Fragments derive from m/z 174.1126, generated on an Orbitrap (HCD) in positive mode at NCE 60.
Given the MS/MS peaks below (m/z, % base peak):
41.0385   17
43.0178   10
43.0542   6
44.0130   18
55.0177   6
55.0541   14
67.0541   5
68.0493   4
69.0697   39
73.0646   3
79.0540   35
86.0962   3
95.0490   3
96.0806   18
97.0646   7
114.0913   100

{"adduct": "[M+H]+", "neutral_mass": "173.1052", "precursor_ion": "C8H16NO3+", "fragments": "114.0913 C6H12NO+, 79.0540 C6H7+, 69.0697 C5H9+", "neutral_losses": "C2H4O2 (acetic acid) to 114.0913", "formula": "C8H15NO3", "groups": "carboxylic acid, amide", "smiles": "CC(=O)NCCCCCC(=O)O", "name": "6-Acetamidohexanoic acid"}
